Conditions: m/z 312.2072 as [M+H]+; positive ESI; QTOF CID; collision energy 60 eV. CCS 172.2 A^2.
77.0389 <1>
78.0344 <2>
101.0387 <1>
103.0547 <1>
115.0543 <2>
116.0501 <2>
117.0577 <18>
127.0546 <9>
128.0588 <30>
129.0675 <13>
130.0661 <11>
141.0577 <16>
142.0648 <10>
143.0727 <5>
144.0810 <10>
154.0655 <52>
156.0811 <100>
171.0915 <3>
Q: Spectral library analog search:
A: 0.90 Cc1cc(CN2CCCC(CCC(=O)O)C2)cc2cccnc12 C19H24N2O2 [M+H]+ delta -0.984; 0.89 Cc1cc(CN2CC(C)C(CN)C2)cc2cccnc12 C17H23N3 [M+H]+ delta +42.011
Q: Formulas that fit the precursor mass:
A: C19H25N3O (+0.5 ppm), C12H22FN9 (+5.5 ppm), C13H27F2N3O3 (-6.8 ppm); 16 CHNOPSFCl formulas within 10 ppm
Q: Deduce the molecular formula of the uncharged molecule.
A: C19H25N3O
Q: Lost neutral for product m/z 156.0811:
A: C8H16N2O
Q: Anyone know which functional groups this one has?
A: lactam, secondary amine, benzene ring, pyridine
Q: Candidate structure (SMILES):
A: CCCN1CC(CNCc2cc(C)c3ncccc3c2)CC1=O
